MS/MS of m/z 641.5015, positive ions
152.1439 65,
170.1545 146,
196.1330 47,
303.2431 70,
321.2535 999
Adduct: [2M+H]+
Formula: C19H32N2O2
Fragments: 321.2535 C19H33N2O2+, 303.2431 C19H31N2O+, 196.1330 C11H18NO2+, 170.1545 C10H20NO+, 152.1439 C10H18N+
Smiles: O=C(NCC1CC2CCC1C2)N1CCC(O)C(C2CCCC2)C1
Instrument: Bruker timsTOF Pro 2
Collision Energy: 40 eV
Ccs: 264.5
